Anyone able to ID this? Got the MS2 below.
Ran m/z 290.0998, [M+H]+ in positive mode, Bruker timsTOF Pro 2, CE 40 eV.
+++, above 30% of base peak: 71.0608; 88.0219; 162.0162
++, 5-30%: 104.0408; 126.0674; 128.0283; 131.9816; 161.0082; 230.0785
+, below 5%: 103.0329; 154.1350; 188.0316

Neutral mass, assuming [M+H]+: 290.0998 - 1.0073 = 289.0925 Da.
Against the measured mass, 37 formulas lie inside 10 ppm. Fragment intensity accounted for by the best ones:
C11H19N3O2S2 +2.3 ppm, 100%
C8H18ClF2N5S -4.9 ppm, 92%
C8H17F2N3O4S +6.0 ppm, 95%
C13H20ClNO2S +7.6 ppm, 81%
C11H16FN3O3S +10.0 ppm, 96%
Preferred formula C11H19N3O2S2 -- +2.3 ppm, RDBE 4, strongest fragment support.
Explaining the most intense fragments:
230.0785 C9H16N3S2+, loss of C2H4O2
188.0316 C6H10N3S2+, loss of C5H10O2
162.0162 C4H8N3S2+, loss of C7H12O2
128.0283 C4H6N3S+, loss of C7H14O2S
ID: COC(=O)C(CC(C)C)Sc1nnc(N(C)C)s1  FORMULA: C11H19N3O2S2
Note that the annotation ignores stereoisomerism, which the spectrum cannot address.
